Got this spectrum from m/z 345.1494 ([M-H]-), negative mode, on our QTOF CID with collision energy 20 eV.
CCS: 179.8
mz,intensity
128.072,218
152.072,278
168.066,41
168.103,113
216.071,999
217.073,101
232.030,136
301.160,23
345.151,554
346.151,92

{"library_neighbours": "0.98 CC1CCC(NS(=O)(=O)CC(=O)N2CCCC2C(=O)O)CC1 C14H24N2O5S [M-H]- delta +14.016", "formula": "C15H26N2O5S", "fragments": "216.071 C9H14NO3S-, 152.072 C8H10NO2-, 128.072 C6H10NO2-", "smiles": "CC1CCC(NS(=O)(=O)CC(=O)N2CCCCC2C(=O)O)CC1", "name": "1-{2-[(4-methylcyclohexyl)sulfamoyl]acetyl}piperidine-2-carboxylic acid"}
